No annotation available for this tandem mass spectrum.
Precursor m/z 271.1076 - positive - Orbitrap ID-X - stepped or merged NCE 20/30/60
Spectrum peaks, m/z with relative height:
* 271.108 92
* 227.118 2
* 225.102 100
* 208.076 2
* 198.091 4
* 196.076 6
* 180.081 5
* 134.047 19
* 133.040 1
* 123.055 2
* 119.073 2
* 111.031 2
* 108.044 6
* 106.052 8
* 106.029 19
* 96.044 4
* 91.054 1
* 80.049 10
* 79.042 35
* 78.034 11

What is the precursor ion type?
[M+H]+
Anyone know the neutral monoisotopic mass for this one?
270.1004
Write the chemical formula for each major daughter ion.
225.102 C14H13N2O+; 134.047 C7H6N2O+; 79.042 C5H5N+
Chemical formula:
C15H14N2O3
How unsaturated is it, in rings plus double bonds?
10
Annotation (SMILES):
O=C(NC(Cc1ccccc1)C(=O)O)c1cccnc1
What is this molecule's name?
3-phenyl-2-[(pyridin-3-yl)formamido]propanoic acid
